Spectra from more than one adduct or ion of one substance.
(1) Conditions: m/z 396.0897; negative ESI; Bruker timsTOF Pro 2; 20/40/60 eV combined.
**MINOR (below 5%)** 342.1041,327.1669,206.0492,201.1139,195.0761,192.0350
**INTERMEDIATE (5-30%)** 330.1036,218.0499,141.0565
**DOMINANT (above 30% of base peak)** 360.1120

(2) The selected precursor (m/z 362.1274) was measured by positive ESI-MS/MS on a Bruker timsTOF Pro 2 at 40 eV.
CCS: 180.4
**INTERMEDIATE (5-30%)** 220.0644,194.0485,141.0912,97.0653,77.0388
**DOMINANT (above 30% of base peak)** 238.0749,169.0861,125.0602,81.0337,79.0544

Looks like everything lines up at 361.1203 from 396.0897 as [M+Cl]-, 361.1201 from 362.1274 as [M+H]+ neutral.
formula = C18H20ClN3O3
fragments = from the [M+H]+ precursor, 238.0749 C11H13ClN3O+, 220.0644 C11H11ClN3+, 125.0602 C7H9O2+, 81.0337 C5H5O+, 79.0544 C6H7+
smiles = O=C(Nc1cc(-c2ccc(Cl)cc2)nn1CCO)C1CC2CCC1O2
